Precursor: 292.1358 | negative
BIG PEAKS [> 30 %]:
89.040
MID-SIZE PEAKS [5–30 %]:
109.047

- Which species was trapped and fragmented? [M-H]-
- Formula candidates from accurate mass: C16H20FNO3 (+1.2 ppm), C11H20F5NO2 (+5.7 ppm), C14H17F2N5 (-7.3 ppm), C9H23N7S2 (-8.7 ppm); 18 CHNOPSFCl formulas within 10 ppm
- What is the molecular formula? C16H20FNO3
- Precursor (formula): C16H19FNO3-
- Which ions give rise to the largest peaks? 109.047 C7H6F-; 89.040 C7H5-
- Neutral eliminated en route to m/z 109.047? C9H13NO3
- Determine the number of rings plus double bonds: 7
- Which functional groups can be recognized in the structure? carboxylic acid; amide; benzene ring; piperidine; aryl fluoride
- Structure, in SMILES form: Cc1cc(F)cc(C(=O)N2CCCC(CCC(=O)O)C2)c1
- Instrument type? Bruker timsTOF Pro 2
- CE: 60 eV
- CCS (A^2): 169.5
